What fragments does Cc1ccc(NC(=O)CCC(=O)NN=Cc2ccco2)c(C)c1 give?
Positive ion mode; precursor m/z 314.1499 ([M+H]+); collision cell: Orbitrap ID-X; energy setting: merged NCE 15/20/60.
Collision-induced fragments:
- Strong [>30%]: 193.0606, 204.1017, 94.0282
- Medium [5-30%]: 55.0175, 105.0694, 100.0388, 120.0802, 148.0751, 122.0960
- Weak [<5%]: 144.0802, 176.1066, 125.0340
